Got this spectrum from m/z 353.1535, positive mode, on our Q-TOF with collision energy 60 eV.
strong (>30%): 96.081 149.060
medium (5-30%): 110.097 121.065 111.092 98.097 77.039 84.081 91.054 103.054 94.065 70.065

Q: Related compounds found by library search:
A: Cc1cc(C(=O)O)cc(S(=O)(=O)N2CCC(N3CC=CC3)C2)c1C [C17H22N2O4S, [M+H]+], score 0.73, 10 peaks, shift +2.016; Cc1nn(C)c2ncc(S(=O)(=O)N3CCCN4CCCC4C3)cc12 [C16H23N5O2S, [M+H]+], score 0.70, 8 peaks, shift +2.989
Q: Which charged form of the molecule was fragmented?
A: [M+H]+
Q: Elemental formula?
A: C17H24N2O4S
Q: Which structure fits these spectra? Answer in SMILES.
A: c1(S(=O)(=O)N2CCC(N3CCCC3)C2)cc(C(=O)O)cc(C)c1C
Q: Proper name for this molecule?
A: 3-{[1,3'-bipyrrolidine]-1'-sulfonyl}-4,5-dimethylbenzoic acid
